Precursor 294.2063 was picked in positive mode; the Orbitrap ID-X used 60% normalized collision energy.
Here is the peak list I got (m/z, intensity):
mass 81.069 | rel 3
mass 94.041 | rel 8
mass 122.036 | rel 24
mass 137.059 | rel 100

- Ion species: [M+H]+
- Calc. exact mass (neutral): 293.1991
- Precursor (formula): C17H28NO3+
- For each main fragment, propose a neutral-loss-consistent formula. 137.059 C8H9O2+; 122.036 C7H6O2+; 94.041 C6H6O+
- Deduce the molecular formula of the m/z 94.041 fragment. C6H6O+
- What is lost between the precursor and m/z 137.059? C9H19NO
- what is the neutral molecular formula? C17H27NO3
- In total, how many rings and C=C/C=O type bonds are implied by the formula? 5
- Class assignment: Benzenoids / Phenols
- Which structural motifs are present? amide, phenol, methoxy, benzene ring
- SMILES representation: COc1cc(CNC(=O)CCCCCC(C)C)ccc1O
- Title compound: Nordihydrocapsaicin
- Exam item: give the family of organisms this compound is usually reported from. Solanaceae
